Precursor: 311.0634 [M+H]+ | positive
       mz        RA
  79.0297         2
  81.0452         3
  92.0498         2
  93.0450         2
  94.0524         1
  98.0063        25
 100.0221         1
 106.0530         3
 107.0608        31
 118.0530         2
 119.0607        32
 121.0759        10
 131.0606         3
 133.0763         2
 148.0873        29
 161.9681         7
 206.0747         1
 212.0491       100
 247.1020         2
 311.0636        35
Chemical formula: C12H14N4O2S2. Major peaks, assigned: 212.0491 C8H10N3O2S+; 119.0607 C7H7N2+; 107.0608 C6H7N2+. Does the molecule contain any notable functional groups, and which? sulfonamide, pyrrolidine, thiazole. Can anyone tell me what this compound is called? 2-{1-[(2-methyl-1,3-thiazol-5-yl)sulfonyl]pyrrolidin-3-yl}pyrazine. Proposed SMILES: Cc1ncc(S(=O)(=O)N2CCC(c3cnccn3)C2)s1. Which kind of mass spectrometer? Bruker timsTOF Pro 2. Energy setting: stepped 20/40/60 eV. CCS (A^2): 166.0.
